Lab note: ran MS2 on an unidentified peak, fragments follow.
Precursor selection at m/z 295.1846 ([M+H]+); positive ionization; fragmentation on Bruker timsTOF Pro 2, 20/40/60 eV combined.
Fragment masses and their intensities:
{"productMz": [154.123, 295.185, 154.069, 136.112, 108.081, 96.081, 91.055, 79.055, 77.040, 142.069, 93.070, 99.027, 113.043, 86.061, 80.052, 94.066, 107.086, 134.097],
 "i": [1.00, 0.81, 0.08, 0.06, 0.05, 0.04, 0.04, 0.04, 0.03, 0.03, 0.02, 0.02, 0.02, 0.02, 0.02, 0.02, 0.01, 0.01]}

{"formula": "C16H26N2OS", "smiles": "CC(C)(C)c1csc(CN2CCC(O)CC23CCC3)n1"}
